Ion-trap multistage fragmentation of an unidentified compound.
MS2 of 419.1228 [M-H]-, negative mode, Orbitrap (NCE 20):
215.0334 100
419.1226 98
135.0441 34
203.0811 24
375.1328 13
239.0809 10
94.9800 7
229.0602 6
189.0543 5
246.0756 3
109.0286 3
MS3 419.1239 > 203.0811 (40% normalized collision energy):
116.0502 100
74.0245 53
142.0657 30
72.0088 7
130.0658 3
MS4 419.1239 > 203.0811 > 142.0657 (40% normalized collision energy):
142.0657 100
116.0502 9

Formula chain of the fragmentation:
C23H19N2O6- -(C12H8O4)-> C11H11N2O2- -(CH3NO2)-> C10H8N-
Identify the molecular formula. C23H20N2O6. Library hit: EiM07-20340. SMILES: Cc1c(CC(=O)NC(Cc2c[nH]c3ccccc23)C(=O)O)c(=O)oc2cc(O)ccc12.
